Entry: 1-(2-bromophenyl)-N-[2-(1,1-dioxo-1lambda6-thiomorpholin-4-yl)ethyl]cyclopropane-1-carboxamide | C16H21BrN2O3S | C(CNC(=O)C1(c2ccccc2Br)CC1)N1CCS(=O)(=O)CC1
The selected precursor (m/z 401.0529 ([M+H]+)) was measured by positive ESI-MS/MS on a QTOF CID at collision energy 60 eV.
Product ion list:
115.055:18[C9H7+] 116.062:100[C9H8+] 172.076:3[C11H10NO+] 194.981:19[C9H8Br+] 266.018:10[C12H13BrNO+]
CCS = 184.8
